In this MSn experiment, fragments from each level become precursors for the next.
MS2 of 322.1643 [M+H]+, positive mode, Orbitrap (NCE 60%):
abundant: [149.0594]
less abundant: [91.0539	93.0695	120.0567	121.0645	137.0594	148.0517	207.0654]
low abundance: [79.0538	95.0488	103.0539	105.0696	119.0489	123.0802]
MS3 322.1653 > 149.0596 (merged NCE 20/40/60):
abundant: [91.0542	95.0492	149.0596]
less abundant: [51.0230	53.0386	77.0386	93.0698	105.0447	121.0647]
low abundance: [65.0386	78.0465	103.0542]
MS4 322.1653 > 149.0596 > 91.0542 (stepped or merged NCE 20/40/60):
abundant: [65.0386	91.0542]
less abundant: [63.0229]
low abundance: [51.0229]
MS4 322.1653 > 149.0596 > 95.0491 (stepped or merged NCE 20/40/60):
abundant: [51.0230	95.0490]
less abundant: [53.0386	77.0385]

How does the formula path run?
C17H24NO5+ -(C8H15NO3)-> C9H9O2+ -(C2H2O2)-> C7H7+
C17H24NO5+ -(C8H15NO3)-> C9H9O2+ -(C3H2O)-> C6H7O+
formula	C17H23NO5
smiles	C1CCC(C(C)NC(=O)c2cc(C)c(OCC(=O)O)c(C)c2)O1
